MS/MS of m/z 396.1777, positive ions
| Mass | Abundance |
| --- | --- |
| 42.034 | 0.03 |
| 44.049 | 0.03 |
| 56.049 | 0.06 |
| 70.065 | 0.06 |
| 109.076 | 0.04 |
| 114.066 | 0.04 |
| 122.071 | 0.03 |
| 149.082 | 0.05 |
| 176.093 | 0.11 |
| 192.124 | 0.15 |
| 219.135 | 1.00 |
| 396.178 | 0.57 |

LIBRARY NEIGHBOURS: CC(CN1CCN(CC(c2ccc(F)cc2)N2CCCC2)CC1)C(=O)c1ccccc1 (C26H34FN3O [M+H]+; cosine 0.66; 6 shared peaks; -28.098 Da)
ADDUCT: [M+H]+
FORMULA: C19H21N7O3
PRECURSOR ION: C19H22N7O3+
NAME: N-(2,3-DIHYDRO-1,4-BENZODIOXIN-6-YL)-4-{3-METHYL-[1,2,4]TRIAZOLO[4,3-B]PYRIDAZIN-7-YL}PIPERAZINE-1-CARBOXAMIDE
SMILES: N(C(=O)N1CCN(c2cnn3c(C)nnc3c2)CC1)c1ccc2c(c1)OCCO2
INSTRUMENT: Orbitrap ID-X, MSn scans merged into one pseudo-MS2
COLLISION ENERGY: NCE 20/40/45/60 merged
